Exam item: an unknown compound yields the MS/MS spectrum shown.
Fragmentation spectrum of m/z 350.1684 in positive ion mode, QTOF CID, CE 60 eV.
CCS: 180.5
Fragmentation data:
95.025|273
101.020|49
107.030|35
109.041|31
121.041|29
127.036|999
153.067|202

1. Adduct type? [M+H]+
2. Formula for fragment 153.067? C7H9N2O2+
3. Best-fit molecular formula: C18H21F2N3O2
4. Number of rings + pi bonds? 9
5. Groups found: amide, methoxy, benzene ring, pyrazole, aryl fluoride
6. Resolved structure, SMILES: COCCn1ccc(C(=O)NCC2(c3c(F)cccc3F)CCC2)n1
7. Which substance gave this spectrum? N-{[1-(2,6-difluorophenyl)cyclobutyl]methyl}-1-(2-methoxyethyl)-1H-pyrazole-3-carboxamide
